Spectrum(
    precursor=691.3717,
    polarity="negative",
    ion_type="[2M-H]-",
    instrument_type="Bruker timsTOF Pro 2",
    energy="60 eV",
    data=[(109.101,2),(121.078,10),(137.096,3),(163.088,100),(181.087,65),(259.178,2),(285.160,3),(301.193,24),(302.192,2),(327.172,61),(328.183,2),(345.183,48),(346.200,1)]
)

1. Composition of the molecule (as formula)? C19H26N2O4
2. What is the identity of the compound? 1-{[(3-acetamido-4-methylphenyl)carbamoyl]methyl}cycloheptane-1-carboxylic acid
3. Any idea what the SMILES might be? CC(=O)Nc1cc(NC(=O)CC2(C(=O)O)CCCCCC2)ccc1C
